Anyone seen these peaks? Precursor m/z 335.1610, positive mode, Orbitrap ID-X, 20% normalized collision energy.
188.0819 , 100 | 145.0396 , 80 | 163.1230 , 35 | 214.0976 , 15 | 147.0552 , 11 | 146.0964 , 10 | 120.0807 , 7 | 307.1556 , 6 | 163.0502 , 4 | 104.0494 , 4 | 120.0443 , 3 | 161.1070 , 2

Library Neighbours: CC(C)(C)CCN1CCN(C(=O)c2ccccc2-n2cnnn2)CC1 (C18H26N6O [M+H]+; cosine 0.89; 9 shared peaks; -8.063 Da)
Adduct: [M+H]+
Neutral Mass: 334.1542
Formula: C18H18N6O
Fragments: 163.1230 C10H15N2+; 146.0964 C10H12N+; 120.0807 C8H10N+
Groups: amide, aniline nitrogen, benzene ring, piperazine
Smiles: O=C(c1ccccc1-n1cnnn1)N1CCN(c2ccccc2)CC1
